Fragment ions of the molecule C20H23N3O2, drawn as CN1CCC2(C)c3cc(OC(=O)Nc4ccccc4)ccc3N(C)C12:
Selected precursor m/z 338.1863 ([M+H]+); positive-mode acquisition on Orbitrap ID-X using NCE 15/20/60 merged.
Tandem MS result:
Abundant, >30%: m/z 162.0914,281.1287,147.0679
Less abundant, 5-30%: m/z 176.1073,161.0836,188.1073,44.0495,295.1445,134.0964,338.1861
Low abundance, <5%: m/z 173.0839,146.0602,160.0759
